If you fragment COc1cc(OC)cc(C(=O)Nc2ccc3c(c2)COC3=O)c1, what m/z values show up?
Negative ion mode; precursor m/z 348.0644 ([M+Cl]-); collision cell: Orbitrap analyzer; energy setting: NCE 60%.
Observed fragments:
abundant: m/z 95.013, 122.037, 297.064 [C16H11NO5-]
less abundant: m/z 41.998 [CNO-], 54.034, 67.018, 120.045 [C7H6NO-], 123.008, 138.032, 174.019 [C9H4NO3-], 296.057 [C16H10NO5-], 312.088 [C17H14NO5-]
